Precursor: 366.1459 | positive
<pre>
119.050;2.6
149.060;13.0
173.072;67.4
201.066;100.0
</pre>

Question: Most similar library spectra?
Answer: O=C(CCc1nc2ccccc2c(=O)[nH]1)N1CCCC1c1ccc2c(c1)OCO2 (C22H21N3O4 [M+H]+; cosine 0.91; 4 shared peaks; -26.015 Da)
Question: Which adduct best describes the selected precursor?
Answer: [M+H]+
Question: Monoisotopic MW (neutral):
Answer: 365.1376
Question: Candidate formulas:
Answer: C17H20FN3O5 (-0.2 ppm), C20H25ClFNS (+1.6 ppm), C20H19N3O4 (+2.9 ppm), C11H25ClFN3O7 (+5.8 ppm), C12H26F2NO7P (-7.9 ppm); 85 CHNOPSFCl formulas within 10 ppm
Question: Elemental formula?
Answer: C20H19N3O4
Question: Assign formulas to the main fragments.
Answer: 201.066 C11H9N2O2+, 173.072 C10H9N2O+, 149.060 C9H9O2+
Question: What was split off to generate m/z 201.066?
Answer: C9H11NO2
Question: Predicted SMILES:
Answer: O=C(CCc1nc2ccccc2c(=O)[nH]1)NCCc1ccc2c(c1)OCO2
Question: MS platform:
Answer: Bruker timsTOF Pro 2
Question: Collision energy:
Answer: 40 eV
Question: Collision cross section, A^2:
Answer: 176.9
